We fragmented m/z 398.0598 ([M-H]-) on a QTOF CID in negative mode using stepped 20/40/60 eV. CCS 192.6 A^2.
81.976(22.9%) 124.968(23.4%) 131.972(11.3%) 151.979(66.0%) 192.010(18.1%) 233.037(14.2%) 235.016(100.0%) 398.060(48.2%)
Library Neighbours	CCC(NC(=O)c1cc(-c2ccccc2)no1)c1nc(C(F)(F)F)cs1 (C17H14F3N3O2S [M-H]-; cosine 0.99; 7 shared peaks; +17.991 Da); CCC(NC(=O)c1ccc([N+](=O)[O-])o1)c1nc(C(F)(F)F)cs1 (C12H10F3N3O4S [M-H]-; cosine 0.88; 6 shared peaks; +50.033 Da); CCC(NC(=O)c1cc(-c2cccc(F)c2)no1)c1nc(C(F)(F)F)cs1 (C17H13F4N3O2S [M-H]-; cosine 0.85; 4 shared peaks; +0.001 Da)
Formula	C17H13F4N3O2S
Fragments	235.016 C8H6F3N2OS-; 192.010 C7H5F3NS-; 151.979 C4HF3NS-; 131.972 C4F2NS-; 81.976 C3NS-
Smiles	CCC(NC(=O)c1cc(-c2ccccc2F)no1)c1nc(C(F)(F)F)cs1
